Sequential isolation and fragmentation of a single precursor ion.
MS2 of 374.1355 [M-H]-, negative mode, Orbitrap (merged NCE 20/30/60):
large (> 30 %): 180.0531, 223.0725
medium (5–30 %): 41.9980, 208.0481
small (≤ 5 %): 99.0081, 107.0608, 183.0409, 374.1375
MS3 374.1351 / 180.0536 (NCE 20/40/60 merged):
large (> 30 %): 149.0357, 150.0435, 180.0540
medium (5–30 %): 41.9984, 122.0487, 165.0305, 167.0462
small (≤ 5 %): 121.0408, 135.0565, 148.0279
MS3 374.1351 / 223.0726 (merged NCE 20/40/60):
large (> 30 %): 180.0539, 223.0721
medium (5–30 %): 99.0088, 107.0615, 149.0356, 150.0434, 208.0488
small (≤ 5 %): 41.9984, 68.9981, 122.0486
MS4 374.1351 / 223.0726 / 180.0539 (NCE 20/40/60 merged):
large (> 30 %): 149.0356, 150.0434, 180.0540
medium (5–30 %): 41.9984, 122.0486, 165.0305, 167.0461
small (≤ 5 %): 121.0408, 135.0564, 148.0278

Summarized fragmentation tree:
C18H20N3O6-, minus C10H12NO3 gives C8H8N2O3-
C18H20N3O6-, minus C8H9NO2 gives C10H11N2O4-, minus C2H3O gives C8H8N2O3-
Suggest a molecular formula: C18H21N3O6. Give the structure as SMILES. COC(=O)c1nc(C(C)(C)NC(=O)OCc2ccccc2)n(C)c(=O)c1O.
